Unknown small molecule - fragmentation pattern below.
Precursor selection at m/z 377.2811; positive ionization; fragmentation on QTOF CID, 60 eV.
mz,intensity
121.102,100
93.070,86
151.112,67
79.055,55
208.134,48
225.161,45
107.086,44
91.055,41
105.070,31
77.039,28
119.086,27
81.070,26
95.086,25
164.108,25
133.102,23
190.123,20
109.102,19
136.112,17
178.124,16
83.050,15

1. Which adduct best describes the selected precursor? [M+H]+
2. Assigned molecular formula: C22H36N2O3
3. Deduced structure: O=C(NC1CCOC2(CCCCC2)C1)N1CC2(CCOCC2)C2CCCC21
